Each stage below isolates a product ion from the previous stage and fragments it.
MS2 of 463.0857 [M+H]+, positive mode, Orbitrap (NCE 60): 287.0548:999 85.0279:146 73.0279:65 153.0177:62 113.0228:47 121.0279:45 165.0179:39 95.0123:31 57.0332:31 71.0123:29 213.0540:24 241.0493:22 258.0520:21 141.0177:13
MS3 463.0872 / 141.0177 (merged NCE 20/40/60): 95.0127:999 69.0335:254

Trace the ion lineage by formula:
C21H19O12+, minus C15H14O8 gives C6H5O4+
1. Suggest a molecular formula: C21H18O12
2. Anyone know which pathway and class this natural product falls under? Shikimates and Phenylpropanoids; Flavonoids; Flavonols
3. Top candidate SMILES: O=C(O)C1OC(Oc2c(-c3ccc(O)cc3)oc3cc(O)cc(O)c3c2=O)C(O)C(O)C1O
4. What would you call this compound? Kaempferol 3-O-glucuronide
5. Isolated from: Centella asiatica, Phaseolus vulgaris, Foeniculum vulgare and others
